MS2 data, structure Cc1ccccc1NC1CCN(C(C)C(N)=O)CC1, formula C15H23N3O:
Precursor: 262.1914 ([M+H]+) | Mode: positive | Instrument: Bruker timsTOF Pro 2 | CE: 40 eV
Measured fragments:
69.0699 2 [C5H9+]
82.0657 3 [C5H8N+]
84.0812 4 [C5H10N+]
98.0970 100 [C6H12N+]
110.0968 41 [C7H12N+]
160.1135 6 [C11H14N+]
Ion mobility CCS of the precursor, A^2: 162.1
